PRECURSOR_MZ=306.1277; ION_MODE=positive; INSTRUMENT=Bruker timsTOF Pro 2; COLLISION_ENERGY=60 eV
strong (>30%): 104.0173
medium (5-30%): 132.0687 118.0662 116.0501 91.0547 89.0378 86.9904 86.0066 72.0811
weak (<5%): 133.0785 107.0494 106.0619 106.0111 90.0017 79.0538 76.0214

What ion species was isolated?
[M+H]+
What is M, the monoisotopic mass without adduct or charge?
305.1198
Precursor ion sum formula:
C15H20N3O2S+
Write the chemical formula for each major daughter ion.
132.0687 C8H8N2+; 104.0173 C3H6NOS+; 91.0547 C7H7+; 86.9904 C3H3OS+; 86.0066 C3H4NS+
Determine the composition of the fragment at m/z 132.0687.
C8H8N2+
Identify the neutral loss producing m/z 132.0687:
C7H12NO2S
Neutral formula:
C15H19N3O2S
Unsaturation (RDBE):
8
List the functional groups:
amide; thioether; benzene ring
Propose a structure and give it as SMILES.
Cc1ccccc1-c1noc(CSCC(=O)NC(C)C)n1
Q: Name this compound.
2-({[3-(2-methylphenyl)-1,2,4-oxadiazol-5-yl]methyl}sulfanyl)-N-(propan-2-yl)acetamide
